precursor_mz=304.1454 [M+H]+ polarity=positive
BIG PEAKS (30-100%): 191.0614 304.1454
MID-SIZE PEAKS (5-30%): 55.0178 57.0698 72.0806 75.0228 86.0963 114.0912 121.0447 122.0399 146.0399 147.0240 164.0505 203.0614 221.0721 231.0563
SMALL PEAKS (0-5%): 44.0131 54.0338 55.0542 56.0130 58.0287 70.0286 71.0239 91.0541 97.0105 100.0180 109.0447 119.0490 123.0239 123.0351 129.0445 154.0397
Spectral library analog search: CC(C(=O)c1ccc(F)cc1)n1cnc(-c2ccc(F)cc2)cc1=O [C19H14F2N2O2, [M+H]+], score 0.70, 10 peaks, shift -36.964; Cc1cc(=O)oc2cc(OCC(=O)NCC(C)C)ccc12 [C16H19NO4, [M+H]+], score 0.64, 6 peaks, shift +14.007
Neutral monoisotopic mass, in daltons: 303.1383
Proposed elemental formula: C16H18FN3O2
From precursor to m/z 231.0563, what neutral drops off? C4H11N
Which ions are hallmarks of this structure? 109.0447 = fluorobenzyl, 57.0698 = butyl cation
RDBE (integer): 9
What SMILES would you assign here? CC(C)CNC(=O)Cn1cnc(-c2ccc(F)cc2)cc1=O
MS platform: Orbitrap ID-X, MSn scans merged into one pseudo-MS2
Collision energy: stepped or merged NCE 20/40/45/60
